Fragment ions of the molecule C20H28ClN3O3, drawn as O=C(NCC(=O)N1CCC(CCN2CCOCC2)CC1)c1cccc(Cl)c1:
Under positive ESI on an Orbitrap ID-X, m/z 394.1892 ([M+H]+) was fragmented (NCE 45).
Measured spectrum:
> 30 %: 112.1116 [C7H14N+] / 138.9942 [C7H4ClO+]. 5–30 %: 168.0209 [C8H7ClNO+].
